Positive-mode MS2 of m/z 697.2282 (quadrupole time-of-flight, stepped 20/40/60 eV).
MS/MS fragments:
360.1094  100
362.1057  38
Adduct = [2M+Na]+
Formula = C16H20ClN3O3
Precursor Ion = C32H40Cl2N6NaO6+
